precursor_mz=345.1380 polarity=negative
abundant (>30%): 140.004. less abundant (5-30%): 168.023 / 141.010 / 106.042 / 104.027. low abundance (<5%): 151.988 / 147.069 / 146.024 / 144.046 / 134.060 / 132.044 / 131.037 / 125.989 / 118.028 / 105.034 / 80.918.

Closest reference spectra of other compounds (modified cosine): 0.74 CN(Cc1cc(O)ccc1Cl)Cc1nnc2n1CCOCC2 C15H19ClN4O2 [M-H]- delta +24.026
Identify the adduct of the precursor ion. [M-H]-
Formula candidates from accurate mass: C10H25ClFN6O2P (+1.0 ppm), C19H23ClN2O2 (+1.4 ppm), C13H25ClF2N2O4 (-5.2 ppm), C11H24ClFN4O5 (+9.7 ppm); 69 CHNOPSFCl formulas within 10 ppm
Provide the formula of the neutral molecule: C19H23ClN2O2
rdbe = 9
Assigned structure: CC(c1ccccc1)N(C)C(=O)CN(C)Cc1cc(O)ccc1Cl
MS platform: Bruker timsTOF Pro 2
Energy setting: 60 eV
Collision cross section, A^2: 178.6
